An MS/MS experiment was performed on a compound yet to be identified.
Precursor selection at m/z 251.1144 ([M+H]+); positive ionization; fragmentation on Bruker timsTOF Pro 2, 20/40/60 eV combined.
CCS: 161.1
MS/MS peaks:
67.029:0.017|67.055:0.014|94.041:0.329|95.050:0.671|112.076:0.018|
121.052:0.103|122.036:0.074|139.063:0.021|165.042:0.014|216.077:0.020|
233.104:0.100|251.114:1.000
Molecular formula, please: C11H14N4O3. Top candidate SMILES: c1(C(=O)NC2CCCC2C(=O)O)nccnc1N. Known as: rac-(1R,2S)-2-(3-aminopyrazine-2-amido)cyclopentane-1-carboxylic acid.
